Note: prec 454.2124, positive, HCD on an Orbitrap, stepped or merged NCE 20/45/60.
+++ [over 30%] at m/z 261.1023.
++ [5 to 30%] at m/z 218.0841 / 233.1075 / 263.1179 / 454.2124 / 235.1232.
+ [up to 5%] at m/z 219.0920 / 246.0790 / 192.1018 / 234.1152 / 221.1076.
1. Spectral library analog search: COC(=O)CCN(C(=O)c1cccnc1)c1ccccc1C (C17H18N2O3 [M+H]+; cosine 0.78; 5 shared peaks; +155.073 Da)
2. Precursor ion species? [M+H]+
3. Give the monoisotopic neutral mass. 453.2052
4. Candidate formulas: C28H27N3O3 (-0.3 ppm), C25H31ClF3NO (+1.1 ppm), C18H33F5NO4P (-3.6 ppm), C12H27F4N9O5 (-4.4 ppm); 77 CHNOPSFCl formulas within 5 ppm
5. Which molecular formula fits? C28H27N3O3
6. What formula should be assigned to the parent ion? C28H28N3O3+
7. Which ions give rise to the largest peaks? 261.1023 C17H13N2O+, 233.1075 C16H13N2+, 218.0841 C15H10N2+
8. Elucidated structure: c1c2c(cc(OC)c1OC)CCN(C(=O)C=Cc1c(-c3ccccc3)n(C)c3ncccc13)C2
9. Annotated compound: SIS3 free base
